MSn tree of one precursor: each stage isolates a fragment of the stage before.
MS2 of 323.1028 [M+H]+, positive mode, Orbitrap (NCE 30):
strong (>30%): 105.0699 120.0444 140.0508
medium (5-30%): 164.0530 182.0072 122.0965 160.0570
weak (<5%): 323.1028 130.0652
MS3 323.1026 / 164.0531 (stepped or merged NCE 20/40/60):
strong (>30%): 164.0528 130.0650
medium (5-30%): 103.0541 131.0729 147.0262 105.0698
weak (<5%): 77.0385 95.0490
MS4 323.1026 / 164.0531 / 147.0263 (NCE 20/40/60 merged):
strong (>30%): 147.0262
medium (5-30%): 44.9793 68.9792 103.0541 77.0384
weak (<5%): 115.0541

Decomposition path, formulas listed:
C16H17F2N2OS+, minus C7H7F2NO gives C9H10NS+, minus H3N gives C9H7S+
formula: C16H16F2N2OS
smiles: FC(F)Oc1ccccc1NC(=S)NCCc1ccccc1
